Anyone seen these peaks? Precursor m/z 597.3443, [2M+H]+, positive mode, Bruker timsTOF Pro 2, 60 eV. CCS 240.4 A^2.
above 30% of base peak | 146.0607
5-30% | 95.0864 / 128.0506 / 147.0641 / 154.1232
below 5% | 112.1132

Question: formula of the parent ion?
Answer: C36H45N4O4+
Question: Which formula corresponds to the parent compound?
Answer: C18H22N2O2
Question: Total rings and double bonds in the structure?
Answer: 9
Question: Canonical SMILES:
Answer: O=C1CC(CC(=O)NC2CC3(CCC3)C2)c2ccccc2N1
